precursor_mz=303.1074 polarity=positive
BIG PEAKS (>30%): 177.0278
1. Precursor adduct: [M+H]+
2. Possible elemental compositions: C14H17ClF2N2O (+1.2 ppm), C9H15ClN8O2 (-1.7 ppm), C12H13F3N4O2 (+3.5 ppm), C13H22Cl2F2O (-4.8 ppm), C15H20F2S2 (+8.9 ppm); 48 CHNOPSFCl formulas within 10 ppm
3. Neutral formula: C12H13F3N4O2
4. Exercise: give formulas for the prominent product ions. 177.0278 C6H4F3N2O+
5. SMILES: Cc1cc(CN(C)C(=O)c2ccn(CC(F)(F)F)n2)no1
6. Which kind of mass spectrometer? Bruker timsTOF Pro 2
7. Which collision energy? 40 eV
8. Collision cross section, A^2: 162.5
